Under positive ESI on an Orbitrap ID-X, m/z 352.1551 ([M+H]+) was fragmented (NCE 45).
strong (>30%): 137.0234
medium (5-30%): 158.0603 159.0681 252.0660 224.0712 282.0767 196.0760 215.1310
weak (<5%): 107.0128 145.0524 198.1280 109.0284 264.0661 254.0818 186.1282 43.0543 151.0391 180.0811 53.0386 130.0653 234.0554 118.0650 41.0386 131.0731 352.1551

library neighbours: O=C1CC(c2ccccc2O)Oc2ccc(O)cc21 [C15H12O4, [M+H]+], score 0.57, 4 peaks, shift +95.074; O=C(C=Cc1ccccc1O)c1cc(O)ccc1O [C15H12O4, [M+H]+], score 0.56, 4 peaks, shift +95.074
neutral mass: 351.1471
candidate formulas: C14H27ClN3O3P (-0.1 ppm), C22H17N5 (-1.6 ppm), C21H21NO4 (+2.2 ppm), C12H26N5O3PS (-4.5 ppm); 29 CHNOPSFCl formulas within 5 ppm
formula: C21H21NO4
groups: lactam; benzene ring
smiles: c1cccc2c1N(CCCCC)C(=O)C21COc2cc3c(cc21)OCO3
